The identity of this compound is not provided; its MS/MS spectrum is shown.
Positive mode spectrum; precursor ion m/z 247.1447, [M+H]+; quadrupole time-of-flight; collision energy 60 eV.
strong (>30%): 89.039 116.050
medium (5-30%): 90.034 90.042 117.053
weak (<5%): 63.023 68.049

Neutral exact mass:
246.1368
Product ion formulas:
116.050 C8H6N+, 89.039 C7H5+
Peak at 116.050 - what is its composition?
C8H6N+
What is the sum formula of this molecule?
C14H18N2O2
Functional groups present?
alcohol; methoxy; tertiary amine; nitrile; benzene ring; pyrrolidine
What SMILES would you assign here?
COC1CC(CO)N(Cc2ccc(C#N)cc2)C1
